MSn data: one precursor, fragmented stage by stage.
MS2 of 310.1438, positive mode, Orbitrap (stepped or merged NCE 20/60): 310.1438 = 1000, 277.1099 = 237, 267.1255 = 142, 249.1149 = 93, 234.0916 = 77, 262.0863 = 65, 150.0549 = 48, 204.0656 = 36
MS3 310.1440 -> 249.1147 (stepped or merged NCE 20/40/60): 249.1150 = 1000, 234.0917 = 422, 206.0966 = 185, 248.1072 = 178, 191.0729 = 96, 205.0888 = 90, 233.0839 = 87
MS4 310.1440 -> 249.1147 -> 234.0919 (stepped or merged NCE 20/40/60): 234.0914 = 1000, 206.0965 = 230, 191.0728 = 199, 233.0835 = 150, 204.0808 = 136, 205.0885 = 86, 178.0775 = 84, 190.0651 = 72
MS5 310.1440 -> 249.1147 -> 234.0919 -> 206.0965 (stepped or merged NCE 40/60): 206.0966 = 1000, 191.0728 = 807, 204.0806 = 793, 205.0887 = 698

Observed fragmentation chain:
C19H20NO3+ -(C2H5O2)-> C17H15NO+ -(CH3)-> C16H12NO+ -(CO)-> C15H12N+
adduct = [M+H]+
formula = C19H19NO3
smiles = COc1ccc2c(=O)c(-c3c(C)cc(C)cc3C)c(O)[nH]c2c1
